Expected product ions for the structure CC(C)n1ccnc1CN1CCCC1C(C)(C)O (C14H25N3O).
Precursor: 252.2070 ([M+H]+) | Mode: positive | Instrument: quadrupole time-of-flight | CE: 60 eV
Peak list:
```text
81.046 : 100 = C4H5N2+
82.066 : 14 = C5H8N+
84.081 : 54 = C5H10N+
93.070 : 3 = C7H9+
95.086 : 11 = C7H11+
96.081 : 28 = C6H10N+
97.089 : 29 = C6H11N+
108.081 : 4 = C7H10N+
109.089 : 2 = C7H11N+
110.097 : 3 = C7H12N+
112.113 : 83 = C7H14N+
113.097 : 4 = C7H13O+
123.092 : 2 = C7H11N2+
124.113 : 7 = C8H14N+
142.123 : 9 = C8H16NO+
```
